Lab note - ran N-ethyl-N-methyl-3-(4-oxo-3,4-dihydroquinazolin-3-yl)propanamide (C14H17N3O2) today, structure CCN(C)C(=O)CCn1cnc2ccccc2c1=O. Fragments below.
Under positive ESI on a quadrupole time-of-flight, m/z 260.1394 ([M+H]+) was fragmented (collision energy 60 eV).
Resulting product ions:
strong (>30%): 86.061 [C4H8NO+] 86.097 [C5H12N+] 114.092 [C6H12NO+] 130.029 [C8H4NO+] 147.056 [C8H7N2O+]
medium (5-30%): 92.050 102.034 104.050
